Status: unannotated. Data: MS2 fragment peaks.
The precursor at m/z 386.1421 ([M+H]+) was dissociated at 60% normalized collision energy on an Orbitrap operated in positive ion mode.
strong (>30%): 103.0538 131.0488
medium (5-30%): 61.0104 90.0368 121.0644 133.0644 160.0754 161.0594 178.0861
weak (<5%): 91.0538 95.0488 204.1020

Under [M+H]+, neutral M equals 386.1421 - 1.0073 = 385.1348 Da.
54 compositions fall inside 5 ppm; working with C21H23NO4S (+0.1 ppm; RDBE 11).
Formulas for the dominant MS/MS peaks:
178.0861 C10H12NO2+, loss of C11H12O2S
161.0594 C10H9O2+, loss of C11H15NO2S
133.0644 C9H9O+, loss of C12H15NO3S
131.0488 C9H7O+, loss of C12H17NO3S
121.0644 C8H9O+, loss of C13H15NO3S
103.0538 C8H7+, loss of C13H17NO4S
90.0368 C3H8NS+, loss of C18H16O4
Cleavage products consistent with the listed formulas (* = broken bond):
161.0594 *CCC(*)c1ccc2c(c1)OCO2
121.0644 *Cc1ccccc1OC
Identified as COc1ccccc1CC(=O)N1CCSC(c2ccc3c(c2)OCO3)CC1 (molecular formula C21H23NO4S).
